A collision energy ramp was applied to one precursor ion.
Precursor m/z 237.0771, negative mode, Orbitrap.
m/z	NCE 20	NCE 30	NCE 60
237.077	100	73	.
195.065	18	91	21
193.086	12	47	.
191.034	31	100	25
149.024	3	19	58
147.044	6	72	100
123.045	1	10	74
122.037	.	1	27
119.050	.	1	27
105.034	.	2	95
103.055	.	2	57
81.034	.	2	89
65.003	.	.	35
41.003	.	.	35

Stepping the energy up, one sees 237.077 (C12H13O5-) lose its lead to 147.044 (C9H7O2-).
1. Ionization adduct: [M-H]-
2. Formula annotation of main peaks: 195.065 C10H11O4-; 193.086 C11H13O3-; 191.034 C10H7O4-; 149.024 C8H5O3-; 147.044 C9H7O2-; 123.045 C7H7O2-; 122.037 C7H6O2-; 119.050 C8H7O-
3. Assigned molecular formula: C12H14O5
4. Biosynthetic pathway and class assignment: Polyketides / Aromatic polyketides / Aromatic polyketides with side chains
5. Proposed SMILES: C(=O)(Cc1cc(O)cc(O)c1C(C)=O)OCC
6. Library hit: Curvulin
